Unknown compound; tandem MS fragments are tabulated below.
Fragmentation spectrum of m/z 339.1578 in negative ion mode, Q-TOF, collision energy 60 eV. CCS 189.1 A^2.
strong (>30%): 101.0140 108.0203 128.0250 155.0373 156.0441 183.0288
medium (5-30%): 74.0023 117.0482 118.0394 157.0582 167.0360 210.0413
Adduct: [M-H]-
Formula: C17H20N6O2
Smiles: OCCCN(C(=O)Nc1cnn(-c2ncccc2C#N)c1)C1CCC1
